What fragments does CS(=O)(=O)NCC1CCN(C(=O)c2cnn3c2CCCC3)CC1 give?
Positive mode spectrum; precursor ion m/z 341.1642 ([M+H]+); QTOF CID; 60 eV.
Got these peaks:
- 81.0452	4 "C4H5N2+"
- 82.0653	3 "C5H8N+"
- 94.0655	7 "C6H8N+"
- 108.0321	3 "C5H4N2O+"
- 121.0403	18 "C6H5N2O+"
- 121.0763	6 "C7H9N2+"
- 122.0834	3
- 149.0714	100 "C8H9N2O+"
CCS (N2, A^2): 178.5
